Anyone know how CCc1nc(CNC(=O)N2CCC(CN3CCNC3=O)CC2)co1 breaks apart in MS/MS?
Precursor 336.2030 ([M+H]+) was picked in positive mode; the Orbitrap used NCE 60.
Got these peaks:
[54.034 4] = C3H4N+
[55.054 4] = C4H7+
[56.049 10] = C3H6N+
[70.028 3] = C3H4NO+
[82.065 22] = C5H8N+
[87.055 6] = C3H7N2O+
[98.096 29] = C6H12N+
[99.055 100] = C4H7N2O+
[110.060 11] = C6H8NO+
[167.118 7] = C9H15N2O+
[184.145 3] = C9H18N3O+
